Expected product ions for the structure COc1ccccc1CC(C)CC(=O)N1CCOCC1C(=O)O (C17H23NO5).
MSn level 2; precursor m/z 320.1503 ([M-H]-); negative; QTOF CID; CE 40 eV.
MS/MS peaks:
strong (>30%): 106.0416 [C7H6O-] 130.0506 [C5H8NO3-] 207.1026
medium (5-30%): 121.0654 [C8H9O-]
weak (<5%): 91.0544 [C7H7-] 115.0552 [C9H7-] 175.0759 [C11H11O2-]
CCS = 175.3
